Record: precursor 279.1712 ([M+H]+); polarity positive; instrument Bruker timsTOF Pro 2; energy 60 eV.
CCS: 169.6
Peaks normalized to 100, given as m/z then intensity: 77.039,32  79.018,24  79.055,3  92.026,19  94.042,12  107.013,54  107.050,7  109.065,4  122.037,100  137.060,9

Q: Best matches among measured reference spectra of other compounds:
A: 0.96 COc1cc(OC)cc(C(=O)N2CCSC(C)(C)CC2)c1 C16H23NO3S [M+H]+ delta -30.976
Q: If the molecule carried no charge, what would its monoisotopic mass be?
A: 278.1630
Q: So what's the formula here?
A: C15H22N2O3
Q: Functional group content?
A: amide; methoxy; secondary amine; benzene ring; pyrrolidine
Q: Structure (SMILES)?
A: COc1cc(OC)cc(C(=O)N2CCC(CNC)C2)c1
